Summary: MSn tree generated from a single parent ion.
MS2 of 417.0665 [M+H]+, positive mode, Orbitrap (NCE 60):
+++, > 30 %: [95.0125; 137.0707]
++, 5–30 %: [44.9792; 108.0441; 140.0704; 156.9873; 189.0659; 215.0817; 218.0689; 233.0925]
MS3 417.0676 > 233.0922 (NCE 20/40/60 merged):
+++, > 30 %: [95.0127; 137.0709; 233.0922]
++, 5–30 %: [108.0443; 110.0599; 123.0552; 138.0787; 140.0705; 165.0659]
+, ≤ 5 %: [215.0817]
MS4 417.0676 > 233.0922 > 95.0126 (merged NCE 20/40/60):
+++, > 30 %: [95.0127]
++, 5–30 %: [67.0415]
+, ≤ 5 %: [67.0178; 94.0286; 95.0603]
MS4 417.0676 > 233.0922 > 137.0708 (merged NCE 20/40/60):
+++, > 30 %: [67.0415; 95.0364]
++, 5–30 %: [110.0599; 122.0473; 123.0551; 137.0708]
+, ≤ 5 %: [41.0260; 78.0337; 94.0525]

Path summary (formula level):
C20H18ClN2O4S+ -(C8H5ClOS)-> C12H13N2O3+ -(C7H10N2O)-> C5H3O2+
C20H18ClN2O4S+ -(C8H5ClOS)-> C12H13N2O3+ -(C5H4O2)-> C7H9N2O+
{"formula": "C20H17ClN2O4S", "smiles": "COc1ccc(NC(=O)c2ccco2)cc1NC(=O)CSc1ccc(Cl)cc1"}
